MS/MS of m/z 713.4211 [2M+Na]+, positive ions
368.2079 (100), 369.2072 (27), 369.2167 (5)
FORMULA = C18H27N5O2
INSTRUMENT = Bruker timsTOF Pro 2
COLLISION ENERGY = 20/40/60 eV combined
CCS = 275.9
